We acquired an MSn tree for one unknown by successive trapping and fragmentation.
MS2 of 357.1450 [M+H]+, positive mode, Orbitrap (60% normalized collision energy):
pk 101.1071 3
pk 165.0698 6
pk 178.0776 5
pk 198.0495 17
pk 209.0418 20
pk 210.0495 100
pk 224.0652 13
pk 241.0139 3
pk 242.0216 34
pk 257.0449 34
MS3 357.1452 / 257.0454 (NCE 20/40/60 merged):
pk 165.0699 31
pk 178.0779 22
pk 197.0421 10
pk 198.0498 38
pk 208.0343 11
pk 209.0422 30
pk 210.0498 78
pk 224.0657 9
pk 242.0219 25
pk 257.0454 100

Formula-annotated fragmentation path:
C20H25N2S2+, minus C5H12N2 gives C15H13S2+
Q: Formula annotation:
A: C20H24N2S2
Q: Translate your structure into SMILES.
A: CSc1ccc2c(c1)C(N1CCN(C)CC1)Cc1ccccc1S2
